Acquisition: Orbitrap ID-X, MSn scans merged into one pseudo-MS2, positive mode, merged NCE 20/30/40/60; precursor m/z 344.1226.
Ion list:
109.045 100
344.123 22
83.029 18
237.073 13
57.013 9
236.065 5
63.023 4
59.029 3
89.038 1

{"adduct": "[M+H]+", "formula": "C18H18FN3OS", "smiles": "Cc1ccccc1OCc1nnc(SCc2ccc(F)cc2)n1C", "name": "3-[(4-fluorobenzyl)sulfanyl]-4-methyl-5-[(2-methylphenoxy)methyl]-4H-1,2,4-triazole"}
